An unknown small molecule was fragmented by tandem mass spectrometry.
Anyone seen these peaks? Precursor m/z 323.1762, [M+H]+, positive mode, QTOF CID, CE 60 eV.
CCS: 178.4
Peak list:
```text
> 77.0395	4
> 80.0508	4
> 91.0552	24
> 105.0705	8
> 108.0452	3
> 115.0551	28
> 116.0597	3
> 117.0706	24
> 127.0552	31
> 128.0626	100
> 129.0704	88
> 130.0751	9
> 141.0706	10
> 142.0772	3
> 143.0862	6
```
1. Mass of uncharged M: 322.1681
2. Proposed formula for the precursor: C20H23N2O2+
3. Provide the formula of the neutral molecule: C20H22N2O2
4. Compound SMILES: C1c2ccccc2CC2CCC1C2NC(=O)c1ocnc1C1CC1
